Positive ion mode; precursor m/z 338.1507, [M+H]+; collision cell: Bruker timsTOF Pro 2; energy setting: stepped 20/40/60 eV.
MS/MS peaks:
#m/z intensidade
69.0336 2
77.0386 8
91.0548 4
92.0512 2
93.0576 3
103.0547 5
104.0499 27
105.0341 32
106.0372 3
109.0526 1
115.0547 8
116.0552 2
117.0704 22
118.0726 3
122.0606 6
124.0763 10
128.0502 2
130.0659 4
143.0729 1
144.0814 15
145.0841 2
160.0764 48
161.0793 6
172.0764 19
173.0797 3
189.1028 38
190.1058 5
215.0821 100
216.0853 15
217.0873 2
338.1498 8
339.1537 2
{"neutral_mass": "337.1426", "precursor_ion": "C19H20N3O3+", "fragments": "215.0821 C12H11N2O2+; 189.1028 C11H13N2O+; 160.0764 C10H10NO+", "diagnostic_ions": "77.0386 = phenyl", "formula": "C19H19N3O3", "rdbe": "12", "groups": "methoxy; urea; benzene ring", "name": "1-(4-methoxyphenyl)-3-[2-(2-phenyl-1,3-oxazol-4-yl)ethyl]urea", "smiles": "COc1ccc(NC(=O)NCCc2coc(-c3ccccc3)n2)cc1"}
